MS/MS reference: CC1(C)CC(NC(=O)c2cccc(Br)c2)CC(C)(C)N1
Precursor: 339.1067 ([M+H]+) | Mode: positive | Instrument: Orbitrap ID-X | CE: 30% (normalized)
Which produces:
{"MZ": [58.0649,69.0332,81.0697,123.1166,182.9441,199.9704,239.0309,266.0177,307.0551,322.0802,339.1065],
 "abundance": [62,11,3,52,25,3,8,100,6,13,46],
 "ann": ["C3H8N+","C4H5O+","C6H9+","C9H15+","C7H4BrO+","C7H7BrNO+","C11H14BrN+","C12H13BrNO+","","C16H21BrNO+","C16H24BrN2O+"]}
